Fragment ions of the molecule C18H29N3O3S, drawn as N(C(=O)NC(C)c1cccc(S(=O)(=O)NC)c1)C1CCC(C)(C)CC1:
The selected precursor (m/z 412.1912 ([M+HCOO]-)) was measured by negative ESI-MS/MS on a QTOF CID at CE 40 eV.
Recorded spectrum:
**DOMINANT (> 30 %)** 213.0704 [C9H13N2O2S-],239.0498 [C10H11N2O3S-],366.1869 [C18H28N3O3S-]
**INTERMEDIATE (5–30 %)** 149.1092 [C9H13N2-],170.0285 [C7H8NO2S-],196.0448 [C9H10NO2S-]
**MINOR (≤ 5 %)** 93.9976 [CH4NO2S-],211.0541 [C9H11N2O2S-]
